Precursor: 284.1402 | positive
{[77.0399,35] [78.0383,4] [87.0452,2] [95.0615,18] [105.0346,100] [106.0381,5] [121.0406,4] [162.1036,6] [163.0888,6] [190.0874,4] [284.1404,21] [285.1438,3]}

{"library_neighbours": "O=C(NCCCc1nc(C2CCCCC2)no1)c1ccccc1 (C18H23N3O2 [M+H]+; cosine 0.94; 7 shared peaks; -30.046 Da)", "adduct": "[M+H]+", "neutral_mass": "283.1321", "formula": "C16H17N3O2", "fragments": "190.0874 C11H12NO2+; 163.0888 C9H11N2O+; 162.1036 C9H12N3+; 121.0406 C6H5N2O+; 105.0346 C7H5O+; 95.0615 C5H7N2+; 77.0399 C6H5+", "diagnostic_ions": "105.0346 = benzoyl, 77.0399 = phenyl", "smiles": "O=C(CCCNC(=O)c1ccccc1)Nc1cccnc1", "instrument": "Bruker timsTOF Pro 2", "collision_energy": "stepped 20/40/60 eV", "ccs": "172.7"}
